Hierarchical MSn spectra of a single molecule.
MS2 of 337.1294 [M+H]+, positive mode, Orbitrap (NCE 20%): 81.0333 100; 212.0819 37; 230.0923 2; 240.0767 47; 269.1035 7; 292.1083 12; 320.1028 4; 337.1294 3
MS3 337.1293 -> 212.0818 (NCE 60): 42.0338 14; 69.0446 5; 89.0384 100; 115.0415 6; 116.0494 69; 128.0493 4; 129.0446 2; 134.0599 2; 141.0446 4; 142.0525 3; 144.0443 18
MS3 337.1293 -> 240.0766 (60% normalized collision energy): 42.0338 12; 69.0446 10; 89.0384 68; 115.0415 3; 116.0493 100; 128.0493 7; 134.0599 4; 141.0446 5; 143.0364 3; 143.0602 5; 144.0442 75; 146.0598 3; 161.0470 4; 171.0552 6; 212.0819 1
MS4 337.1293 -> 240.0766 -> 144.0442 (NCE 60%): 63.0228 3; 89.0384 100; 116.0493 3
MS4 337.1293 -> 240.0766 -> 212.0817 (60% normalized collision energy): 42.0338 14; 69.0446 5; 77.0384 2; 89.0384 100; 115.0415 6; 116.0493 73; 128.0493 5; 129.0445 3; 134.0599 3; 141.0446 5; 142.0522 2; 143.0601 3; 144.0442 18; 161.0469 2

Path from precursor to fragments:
C18H17N4O3+ -(C6H7NO2)-> C12H10N3O+
C18H17N4O3+ -(C5H7NO)-> C13H10N3O2+ -(CO)-> C12H10N3O+
Elemental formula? C18H16N4O3. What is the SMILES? Cc1nnc(-c2cc3ccccc3n2CC(=O)NCc2ccco2)o1.
